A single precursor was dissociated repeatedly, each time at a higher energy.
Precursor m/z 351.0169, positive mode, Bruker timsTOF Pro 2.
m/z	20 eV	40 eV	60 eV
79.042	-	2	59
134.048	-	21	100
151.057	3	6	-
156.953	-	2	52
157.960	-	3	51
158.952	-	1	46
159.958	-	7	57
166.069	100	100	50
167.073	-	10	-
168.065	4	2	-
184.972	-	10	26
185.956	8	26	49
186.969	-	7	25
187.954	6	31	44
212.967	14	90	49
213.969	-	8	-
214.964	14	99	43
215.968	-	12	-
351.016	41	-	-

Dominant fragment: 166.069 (C9H12NS+) at low energy, 134.048 (C7H6N2O+) at high energy.
Question: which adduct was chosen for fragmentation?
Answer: [M+H]+
Question: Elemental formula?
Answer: C15H15BrN2OS
Question: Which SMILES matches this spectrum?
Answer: CCC1c2ccsc2CCN1C(=O)c1cncc(Br)c1
